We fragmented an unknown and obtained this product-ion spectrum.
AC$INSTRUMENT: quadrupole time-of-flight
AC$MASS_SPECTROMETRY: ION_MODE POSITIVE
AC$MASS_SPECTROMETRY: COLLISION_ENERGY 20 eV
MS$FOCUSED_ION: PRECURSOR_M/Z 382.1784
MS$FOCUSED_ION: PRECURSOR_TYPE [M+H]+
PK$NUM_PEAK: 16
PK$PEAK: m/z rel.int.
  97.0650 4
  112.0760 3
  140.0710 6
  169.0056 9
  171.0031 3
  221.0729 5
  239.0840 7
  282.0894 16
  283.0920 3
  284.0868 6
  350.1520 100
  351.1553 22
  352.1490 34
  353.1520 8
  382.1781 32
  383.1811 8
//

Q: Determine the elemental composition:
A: C20H28ClNO4
Q: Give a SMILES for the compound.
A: N(CC1(c2cc(Cl)ccc2OC)CCOCC1)C(=O)CC1(OC)CCC1
